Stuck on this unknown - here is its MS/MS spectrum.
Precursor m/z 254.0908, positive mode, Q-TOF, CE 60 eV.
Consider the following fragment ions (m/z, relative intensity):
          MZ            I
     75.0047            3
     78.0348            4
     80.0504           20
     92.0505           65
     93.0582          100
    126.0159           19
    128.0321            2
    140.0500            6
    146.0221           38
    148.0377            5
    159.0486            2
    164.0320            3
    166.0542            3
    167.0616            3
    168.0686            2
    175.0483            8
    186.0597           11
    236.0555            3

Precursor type [M+H]+; M(neutral) = 254.0908 - 1.0073 = 253.0835 Da.
How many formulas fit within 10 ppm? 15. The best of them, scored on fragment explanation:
C7H8FN9O -0.2 ppm, 93%
C9H11F4N3O -1.2 ppm, 87%
C12H10F3N3 +3.3 ppm, 98%
Highest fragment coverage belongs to C12H10F3N3, which deviates by +3.3 ppm and has RDBE 8.
MS2 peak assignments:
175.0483 C7H6F3N2+, loss of C5H5N
148.0377 C6H5F3N+, loss of C6H6N2
146.0221 C6H3F3N+, loss of C6H8N2
126.0159 C6H2F2N+, loss of C6H9FN2
93.0582 C6H7N+, loss of C6H4F3N2
92.0505 C6H6N+, loss of C6H5F3N2
80.0504 C5H6N+, loss of C7H5F3N2
Which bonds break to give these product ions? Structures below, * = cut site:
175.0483 *CNc1ccc(C(F)(F)F)cn1
148.0377 *c1ccc(C(F)(F)F)cn1
146.0221 *c1ccc(C(F)(F)F)cn1
93.0582 *Cc1cccnc1
Record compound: N-[(pyridin-3-yl)methyl]-5-(trifluoromethyl)pyridin-2-amine [C12H10F3N3] FC(F)(F)c1ccc(NCc2cccnc2)nc1
